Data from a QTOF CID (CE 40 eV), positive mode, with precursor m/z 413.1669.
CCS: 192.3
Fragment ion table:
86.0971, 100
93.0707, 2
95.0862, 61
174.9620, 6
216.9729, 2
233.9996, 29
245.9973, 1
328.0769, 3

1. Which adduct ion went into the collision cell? [M+H]+
2. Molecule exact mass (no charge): 412.1587
3. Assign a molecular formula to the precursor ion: C20H30ClN2O3S+
4. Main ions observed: 233.9996 C8H9ClNO3S+; 174.9620 C6H4ClO2S+; 95.0862 C7H11+; 86.0971 C5H12N+
5. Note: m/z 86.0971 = C5H12N+
6. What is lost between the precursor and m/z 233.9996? C12H21N
7. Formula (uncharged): C20H29ClN2O3S
8. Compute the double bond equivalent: 7
9. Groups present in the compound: amide, tertiary amine, benzene ring, piperidine, aryl chloride
10. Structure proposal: O=C(CS(=O)(=O)c1ccc(Cl)cc1)NCC1(N2CCCCC2)CCCCC1
11. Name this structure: 2-(4-chlorobenzenesulfonyl)-N-{[1-(piperidin-1-yl)cyclohexyl]methyl}acetamide
